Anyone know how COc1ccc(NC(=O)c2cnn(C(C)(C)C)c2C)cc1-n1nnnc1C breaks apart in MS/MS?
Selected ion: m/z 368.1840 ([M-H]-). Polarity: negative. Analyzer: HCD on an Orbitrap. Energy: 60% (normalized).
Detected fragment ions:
Product m/z	abundance	ion
160.052	100	C8H6N3O-
119.025	78
81.046	36	C4H5N2-
145.065	22	C8H7N3-
161.060	19
146.036	15
121.077	8	C7H9N2-
187.088	8
